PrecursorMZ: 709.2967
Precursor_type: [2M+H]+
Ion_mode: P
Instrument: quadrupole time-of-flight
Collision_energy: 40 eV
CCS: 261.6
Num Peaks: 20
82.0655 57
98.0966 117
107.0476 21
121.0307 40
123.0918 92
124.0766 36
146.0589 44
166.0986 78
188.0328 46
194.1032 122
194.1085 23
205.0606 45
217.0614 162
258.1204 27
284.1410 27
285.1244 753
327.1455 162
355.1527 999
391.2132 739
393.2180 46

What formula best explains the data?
C17H18N6O3
Give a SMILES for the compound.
O=C(c1cc(-c2cccc(O)c2)on1)N1CCC(Cc2nnn[nH]2)CC1
